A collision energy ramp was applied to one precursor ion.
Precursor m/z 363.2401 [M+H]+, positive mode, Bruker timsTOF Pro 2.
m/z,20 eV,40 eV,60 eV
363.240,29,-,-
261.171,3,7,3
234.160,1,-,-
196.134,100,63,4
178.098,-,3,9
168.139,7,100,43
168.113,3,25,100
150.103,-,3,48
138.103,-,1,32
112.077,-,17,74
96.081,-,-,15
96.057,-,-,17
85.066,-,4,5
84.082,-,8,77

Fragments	196.134 C11H18NO2+; 168.139 C10H18NO+; 150.103 C8H12N3+; 138.103 C7H12N3+; 112.077 C6H10NO+; 96.081 C6H10N+; 96.057 C4H6N3+; 84.082 C5H10N+
Formula	C19H30N4O3
Smiles	CC(C)(C)C(=O)N1CCCC(C(=O)Nc2cc(C3CCOCC3)[nH]n2)C1
